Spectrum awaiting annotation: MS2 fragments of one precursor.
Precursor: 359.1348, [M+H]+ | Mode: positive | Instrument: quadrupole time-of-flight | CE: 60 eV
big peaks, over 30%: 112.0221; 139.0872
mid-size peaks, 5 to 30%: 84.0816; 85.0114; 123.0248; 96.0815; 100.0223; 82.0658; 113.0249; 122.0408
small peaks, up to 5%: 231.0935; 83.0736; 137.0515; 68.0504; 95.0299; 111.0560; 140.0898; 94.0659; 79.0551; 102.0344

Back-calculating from [M+H]+, 359.1348 - 1.0073 yields a neutral mass of 358.1275 Da.
Candidates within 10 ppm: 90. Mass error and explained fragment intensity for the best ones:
C15H20F2N4O2S +0.1 ppm, 100%
C12H18F4N4O4 +3.1 ppm, 100%
C18H19FN4OS +3.2 ppm, 100%
Both C18H19FN4OS and C12H18F4N4O4 annotate the same product ions, yet the formula is C18H19FN4OS (+3.2 ppm, RDBE 11).
Fragment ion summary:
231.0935 C13H12FN2O+, loss of C5H8N2S
139.0872 C7H11N2O+, loss of C11H9FN2S
96.0815 C6H10N+, loss of C12H10FN3OS
84.0816 C5H10N+, loss of C13H10FN3OS; tetrahydropyridinium (piperidine type)
83.0736 C5H9N+, loss of C13H11FN3OS
82.0658 C5H8N+, loss of C13H12FN3OS
Spectrum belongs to 2-[5-(2-fluorophenyl)-1,3,4-oxadiazol-2-yl]-1-[(4-methyl-1,3-thiazol-5-yl)methyl]piperidine (C18H19FN4OS); structure given as Cc1ncsc1CN1CCCCC1c1nnc(-c2ccccc2F)o1.
